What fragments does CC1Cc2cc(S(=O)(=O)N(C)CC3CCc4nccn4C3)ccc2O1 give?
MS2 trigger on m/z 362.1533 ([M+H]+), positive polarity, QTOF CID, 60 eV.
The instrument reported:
{"productMz": [121.076, 95.061, 82.053, 107.061, 133.068, 81.045, 135.092, 150.103, 149.060, 119.061, 96.069, 136.094, 106.053, 84.082, 103.055, 94.053],
 "h": [999, 169, 159, 132, 106, 83, 46, 42, 40, 39, 38, 34, 29, 23, 23, 20],
 "annotation": ["C7H9N2+", "C5H7N2+", "C4H6N2+", "C6H7N2+", "", "C4H5N2+", "C8H11N2+", "C8H12N3+", "", "C7H7N2+", "C5H8N2+", "", "C6H6N2+", "C5H10N+", "C8H7+", "C5H6N2+"]}
CCS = 186.4
